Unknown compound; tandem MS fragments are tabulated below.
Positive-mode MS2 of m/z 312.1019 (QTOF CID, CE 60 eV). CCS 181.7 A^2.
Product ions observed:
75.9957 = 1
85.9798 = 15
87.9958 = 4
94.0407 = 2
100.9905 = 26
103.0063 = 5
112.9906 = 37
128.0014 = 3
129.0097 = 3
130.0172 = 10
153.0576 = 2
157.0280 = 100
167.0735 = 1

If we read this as [M+H]+, the neutral should be 312.1019 - 1.0073 = 311.0946 Da.
10 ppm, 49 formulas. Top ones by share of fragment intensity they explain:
C13H15ClFN5O -0.9 ppm, 95%
C16H14ClN5 +2.7 ppm, 95%
C10H16ClF2N5O2 -4.6 ppm, 97%
C8H18ClN7O2S +4.8 ppm, 95%
C13H18ClN5S -8.1 ppm, 95%
Equal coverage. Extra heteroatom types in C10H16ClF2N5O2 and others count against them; C16H14ClN5 stands (+2.7 ppm, RDBE 12).
Can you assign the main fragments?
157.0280 C5H6ClN4+, loss of C11H9N
130.0172 C4H5ClN3+, loss of C12H10N2
129.0097 C4H4ClN3+, loss of C12H11N2
128.0014 C4H3ClN3+, loss of C12H12N2
112.9906 C4H2ClN2+, loss of C12H13N3
Substructures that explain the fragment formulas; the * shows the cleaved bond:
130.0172 *c1ncnc(N)c1Cl
129.0097 *c1ncnc(N)c1Cl
128.0014 *c1ncnc(N)c1Cl
112.9906 *c1ncnc(*)c1Cl
Structure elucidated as N#Cc1ccc(C2=CCN(c3ncnc(N)c3Cl)CC2)cc1; its formula is C16H14ClN5.
